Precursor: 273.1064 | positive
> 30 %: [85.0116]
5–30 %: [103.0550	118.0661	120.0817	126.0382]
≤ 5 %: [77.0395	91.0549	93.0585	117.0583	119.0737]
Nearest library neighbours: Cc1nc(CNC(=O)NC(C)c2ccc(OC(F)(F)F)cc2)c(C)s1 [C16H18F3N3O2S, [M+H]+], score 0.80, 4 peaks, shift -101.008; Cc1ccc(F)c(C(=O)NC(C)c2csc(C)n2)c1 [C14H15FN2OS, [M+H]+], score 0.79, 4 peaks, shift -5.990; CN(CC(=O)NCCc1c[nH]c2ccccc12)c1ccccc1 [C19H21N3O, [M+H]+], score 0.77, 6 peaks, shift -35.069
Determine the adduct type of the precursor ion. [M+H]+
Elemental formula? C15H16N2OS
What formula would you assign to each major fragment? 126.0382 C6H8NS+, 120.0817 C8H10N+, 118.0661 C8H8N+, 103.0550 C8H7+, 91.0549 C7H7+
Compound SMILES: C1Cc2ccccc2N1C(=O)Cc1nc(C)sc1C
Identify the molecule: 1-(2,3-dihydro-1H-indol-1-yl)-2-(2,5-dimethyl-1,3-thiazol-4-yl)ethan-1-one
Instrument: Bruker timsTOF Pro 2
Which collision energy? 60 eV
CCS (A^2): 164.0
